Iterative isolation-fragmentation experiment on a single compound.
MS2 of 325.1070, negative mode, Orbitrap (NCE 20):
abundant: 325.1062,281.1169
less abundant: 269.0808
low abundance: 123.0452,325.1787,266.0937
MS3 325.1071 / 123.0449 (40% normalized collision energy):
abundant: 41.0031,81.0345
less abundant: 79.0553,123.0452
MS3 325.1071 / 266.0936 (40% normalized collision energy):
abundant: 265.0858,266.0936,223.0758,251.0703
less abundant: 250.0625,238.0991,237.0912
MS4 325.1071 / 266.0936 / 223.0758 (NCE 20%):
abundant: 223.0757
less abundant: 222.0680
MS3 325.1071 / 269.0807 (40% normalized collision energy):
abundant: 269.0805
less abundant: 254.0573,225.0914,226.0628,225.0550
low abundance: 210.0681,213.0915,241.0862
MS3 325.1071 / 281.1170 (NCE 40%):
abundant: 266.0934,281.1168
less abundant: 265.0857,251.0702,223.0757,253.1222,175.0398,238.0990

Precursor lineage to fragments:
C19H17O5-, minus C12H10O3 gives C7H7O2-
C19H17O5-, minus C2H3O2 gives C17H14O3-, minus C2H3O gives C15H11O2-
C19H17O5-, minus C3H4O gives C16H13O4-
C19H17O5-, minus CO2 gives C18H17O3-
{"adduct": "[M-H]-", "formula": "C19H18O5", "class": "Depsides and depsidones", "name": "Unguinol", "smiles": "c12c(C(C)=CC)cc(O)c(C)c1OC(=O)c1c(C)cc(O)cc1O2", "main_genus": "Aspergillus"}
